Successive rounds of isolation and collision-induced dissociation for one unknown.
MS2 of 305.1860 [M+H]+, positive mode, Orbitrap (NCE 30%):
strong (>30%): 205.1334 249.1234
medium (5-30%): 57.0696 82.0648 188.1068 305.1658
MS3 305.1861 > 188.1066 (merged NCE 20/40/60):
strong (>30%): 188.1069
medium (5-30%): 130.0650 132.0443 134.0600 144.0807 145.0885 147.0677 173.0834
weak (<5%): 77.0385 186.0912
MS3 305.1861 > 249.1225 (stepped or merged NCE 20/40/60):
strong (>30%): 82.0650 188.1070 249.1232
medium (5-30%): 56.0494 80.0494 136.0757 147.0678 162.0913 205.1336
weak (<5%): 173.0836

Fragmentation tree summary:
C17H25N2O3+ -(C5H11NO2)-> C12H14NO+
C17H25N2O3+ -(C4H8)-> C13H17N2O3+
Q: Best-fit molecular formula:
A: C17H24N2O3
Q: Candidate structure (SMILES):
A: COc1cccc(N2CC3CC2CN3C(=O)OC(C)(C)C)c1
